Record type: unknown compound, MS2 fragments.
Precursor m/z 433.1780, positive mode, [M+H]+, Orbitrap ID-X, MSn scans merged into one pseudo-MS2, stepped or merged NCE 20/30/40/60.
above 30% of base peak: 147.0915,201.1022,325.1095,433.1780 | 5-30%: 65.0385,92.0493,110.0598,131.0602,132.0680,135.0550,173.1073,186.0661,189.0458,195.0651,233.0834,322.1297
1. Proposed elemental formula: C23H21FN6O2
2. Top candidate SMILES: Cc1cccc(NC(=O)C2CCCN(c3ncnc4onc(-c5ccc(F)cc5)c34)C2)n1
